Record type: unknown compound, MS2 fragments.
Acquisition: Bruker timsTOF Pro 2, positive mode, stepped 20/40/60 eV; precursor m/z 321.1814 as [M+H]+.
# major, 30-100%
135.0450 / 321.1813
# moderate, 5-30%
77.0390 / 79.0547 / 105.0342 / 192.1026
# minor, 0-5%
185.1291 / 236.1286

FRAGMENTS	192.1026 C11H14NO2+; 135.0450 C8H7O2+; 77.0390 C6H5+
DIAGNOSTIC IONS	77.0390 = phenyl
FORMULA	C17H24N2O4
SMILES	CCN(CC(=O)NCC1CCCO1)Cc1cccc2c1OCO2
